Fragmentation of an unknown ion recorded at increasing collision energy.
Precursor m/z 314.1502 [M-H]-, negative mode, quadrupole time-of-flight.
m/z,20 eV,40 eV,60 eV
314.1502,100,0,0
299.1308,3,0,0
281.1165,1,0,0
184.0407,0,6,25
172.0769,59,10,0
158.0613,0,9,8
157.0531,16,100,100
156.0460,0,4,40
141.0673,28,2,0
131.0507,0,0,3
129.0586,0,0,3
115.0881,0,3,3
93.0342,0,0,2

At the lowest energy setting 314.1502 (C17H20N3O3-) is the base peak; at the highest, 157.0531 (C10H7NO-) is.
{"formula": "C17H21N3O3", "smiles": "CCNC(=O)C(C)NC(=O)c1c[nH]cc1-c1ccccc1OC", "name": "N-ethyl-2-{[4-(2-methoxyphenyl)-1H-pyrrol-3-yl]formamido}propanamide"}
